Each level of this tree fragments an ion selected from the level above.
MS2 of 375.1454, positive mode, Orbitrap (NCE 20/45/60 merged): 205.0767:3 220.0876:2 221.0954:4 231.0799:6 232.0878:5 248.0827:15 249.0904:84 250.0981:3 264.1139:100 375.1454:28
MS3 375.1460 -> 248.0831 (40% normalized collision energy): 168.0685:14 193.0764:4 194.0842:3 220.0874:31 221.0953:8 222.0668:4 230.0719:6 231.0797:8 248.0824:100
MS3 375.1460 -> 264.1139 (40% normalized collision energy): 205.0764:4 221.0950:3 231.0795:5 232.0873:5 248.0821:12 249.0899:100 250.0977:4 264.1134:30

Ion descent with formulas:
C21H19N4O3+ -(C6H9NO2)-> C15H10N3O+
C21H19N4O3+ -(C5H5NO2)-> C16H14N3O+
adduct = [M+H]+
formula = C21H18N4O3
smiles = c1cnc2c(c1)Cn1c-2c(CCNC(=O)c2ccco2)c2nc(OC)ccc21
name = nmdpef
